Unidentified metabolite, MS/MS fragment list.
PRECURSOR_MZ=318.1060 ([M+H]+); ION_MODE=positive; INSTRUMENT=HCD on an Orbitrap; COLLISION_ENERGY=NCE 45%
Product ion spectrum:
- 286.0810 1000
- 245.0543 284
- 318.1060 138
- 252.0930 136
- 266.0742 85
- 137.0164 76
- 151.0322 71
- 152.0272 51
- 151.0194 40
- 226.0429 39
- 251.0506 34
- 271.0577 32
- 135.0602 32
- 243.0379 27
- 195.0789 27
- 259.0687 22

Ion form [M+H]+; neutral M computed as 318.1060 - 1.0073 = 317.0987.
Against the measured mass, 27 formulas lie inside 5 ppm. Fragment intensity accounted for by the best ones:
C16H16FN3OS -3.4 ppm, 100%
C10H24ClN3O2S2 -3.5 ppm, 77%
C10H15F4N3O4 -3.6 ppm, 78%
On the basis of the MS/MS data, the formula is C16H16FN3OS (-3.4 ppm; 10 rings and double bonds).
Fragment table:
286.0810 C15H13FN3S+, loss of methanol (CH4O)
266.0742 C15H12N3S+, loss of CH5FO
152.0272 C6H6N3S+, loss of C10H11FO
151.0194 C6H5N3S+, loss of C10H12FO
137.0164 C6H5N2S+, loss of C10H12FNO
135.0602 C9H8F+, loss of C7H9N3OS
Cleaved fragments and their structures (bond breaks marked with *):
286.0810 *C(C)(CNc1nc2cnccc2s1)c1ccccc1F
266.0742 *c1ccccc1C(*)(C)CNc1nc2cnccc2s1
152.0272 *Nc1nc2cnccc2s1
151.0194 *Nc1nc2cnccc2s1
Identified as COC(C)(CNc1nc2cnccc2s1)c1ccccc1F (molecular formula C16H16FN3OS).
